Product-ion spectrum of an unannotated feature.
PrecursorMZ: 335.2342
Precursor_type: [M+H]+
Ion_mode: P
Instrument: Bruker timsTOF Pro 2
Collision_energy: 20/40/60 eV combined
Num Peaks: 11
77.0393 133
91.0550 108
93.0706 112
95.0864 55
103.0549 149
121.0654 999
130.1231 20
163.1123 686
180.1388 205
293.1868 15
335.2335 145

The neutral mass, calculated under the [M+H]+ assumption, is 335.2342 - 1.0073 = 334.2269 Da.
Candidates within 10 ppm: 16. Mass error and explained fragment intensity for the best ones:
C17H27FN6 -3.6 ppm, 31%
C19H30N2O3 +3.8 ppm, 100%
C24H30O -8.2 ppm, 90%
C16H32ClFN4 -9.1 ppm, 70%
m/z 180.1388 is explained by C19H30N2O3 as C11H18NO+; no subformula of C24H30O matches it.
Taking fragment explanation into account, C19H30N2O3 ranks highest (+3.8 ppm; RDBE 6).
Identify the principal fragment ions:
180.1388 C11H18NO+, loss of C8H13NO2
163.1123 C11H15O+, loss of C8H16N2O2
121.0654 C8H9O+, loss of C11H22N2O2
103.0549 C8H7+, loss of C11H24N2O3
93.0706 C7H9+, loss of C12H22N2O3
91.0550 C7H7+, loss of C12H24N2O3; benzyl/tropylium
77.0393 C6H5+, loss of C13H26N2O3; phenyl
Substructure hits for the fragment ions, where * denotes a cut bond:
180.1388 *NCCc1ccc(OC(C)C)cc1
163.1123 *CCc1ccc(OC(C)C)cc1
103.0549 *CCc1ccc(*)cc1
91.0550 *Cc1ccc(*)cc1
Compound: 3-{2-[4-(propan-2-yloxy)phenyl]ethyl}-1-[(1s,4s)-4-(hydroxymethyl)cyclohexyl]urea. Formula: C19H30N2O3. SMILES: C(C)(C)Oc1ccc(CCNC(=O)NC2CCC(CO)CC2)cc1.
